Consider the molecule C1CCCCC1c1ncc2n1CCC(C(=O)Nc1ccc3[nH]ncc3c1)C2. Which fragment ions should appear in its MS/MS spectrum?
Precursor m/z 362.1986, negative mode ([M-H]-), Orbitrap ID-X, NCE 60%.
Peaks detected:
67.018;37 (C4H3O-),
103.042;3 (C7H5N-),
104.050;5 (C7H6N-),
105.045;7 (C6H5N2-),
131.048;12 (C7H5N3-),
132.056;100 (C7H6N3-),
149.108;3 (C9H13N2-),
158.035;6 (C8H4N3O-),
175.123;7 (C11H15N2-),
203.155;2 (C13H19N2-)
